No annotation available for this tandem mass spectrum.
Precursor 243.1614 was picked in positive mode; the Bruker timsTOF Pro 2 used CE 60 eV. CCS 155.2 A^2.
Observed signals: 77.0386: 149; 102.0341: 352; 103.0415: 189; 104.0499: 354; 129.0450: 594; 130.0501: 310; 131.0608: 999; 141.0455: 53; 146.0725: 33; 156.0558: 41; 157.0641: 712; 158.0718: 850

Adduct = [M+H]+
Neutral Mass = 242.1531
Precursor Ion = C14H19N4+
Fragments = 158.0718 C9H8N3+; 157.0641 C9H7N3+; 131.0608 C8H7N2+
Diagnostic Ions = 77.0386 = phenyl
Formula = C14H18N4
Rdbe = 8
Groups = secondary amine; aniline nitrogen; benzene ring; piperidine; pyrimidine
Smiles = CNC1CCN(c2ncnc3ccccc23)CC1
